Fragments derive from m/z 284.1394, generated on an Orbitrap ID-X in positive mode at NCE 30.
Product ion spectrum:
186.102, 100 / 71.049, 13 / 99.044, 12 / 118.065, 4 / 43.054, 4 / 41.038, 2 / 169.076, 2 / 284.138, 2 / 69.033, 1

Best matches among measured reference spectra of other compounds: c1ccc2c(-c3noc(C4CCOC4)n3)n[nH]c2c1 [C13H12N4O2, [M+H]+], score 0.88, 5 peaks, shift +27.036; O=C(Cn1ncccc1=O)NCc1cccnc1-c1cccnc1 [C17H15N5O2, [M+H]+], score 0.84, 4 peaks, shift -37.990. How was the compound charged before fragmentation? [M+H-H2O]+. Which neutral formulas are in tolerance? C16H19N3O3 (+0.2 ppm), C14H21F2N3S (+0.9 ppm), C9H19N9OS (-2.1 ppm), C12H23F3NO2P (+2.8 ppm), C11H20ClN7O (+3.0 ppm); 14 CHNOPSFCl formulas within 5 ppm. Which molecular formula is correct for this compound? C16H19N3O3. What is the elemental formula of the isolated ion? C16H18N3O2+. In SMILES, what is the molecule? O=C(NCC(O)c1ccc(-n2cccn2)cc1)C1CCOC1.
